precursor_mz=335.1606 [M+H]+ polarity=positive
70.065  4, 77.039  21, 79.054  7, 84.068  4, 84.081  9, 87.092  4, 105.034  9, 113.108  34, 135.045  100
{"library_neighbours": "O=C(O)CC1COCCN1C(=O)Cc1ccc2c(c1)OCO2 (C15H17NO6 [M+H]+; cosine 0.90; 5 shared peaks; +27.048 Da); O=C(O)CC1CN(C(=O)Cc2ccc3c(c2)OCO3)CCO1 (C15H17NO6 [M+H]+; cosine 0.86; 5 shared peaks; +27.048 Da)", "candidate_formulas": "C10H22N8O3S (-0.7 ppm), C17H22N2O5 (+1.4 ppm), C12H23ClN6O3 (+3.9 ppm), C16H27ClO5 (-4.1 ppm), C17H23ClN4O (-8.1 ppm); 48 CHNOPSFCl formulas within 10 ppm", "formula": "C17H22N2O5", "fragments": "135.045 C8H7O2+; 113.108 C6H13N2+; 105.034 C7H5O+; 87.092 C4H11N2+; 84.081 C5H10N+; 79.054 C6H7+; 77.039 C6H5+; 70.065 C4H8N+", "smiles": "CC(CC(=O)O)N1CCN(C(=O)Cc2ccc3c(c2)OCO3)CC1", "instrument": "Bruker timsTOF Pro 2", "collision_energy": "60 eV", "ccs": "174.9"}
